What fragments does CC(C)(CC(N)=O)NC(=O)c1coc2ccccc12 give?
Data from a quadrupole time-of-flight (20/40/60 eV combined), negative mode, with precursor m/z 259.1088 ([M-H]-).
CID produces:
30-100%: 117.0348, 160.0399, 200.0718, 259.1089. 5-30%: 133.0653, 159.0442, 182.0584. 0-5%: 131.0491, 133.0282, 141.0667.
Ion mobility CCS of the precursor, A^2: 160.5
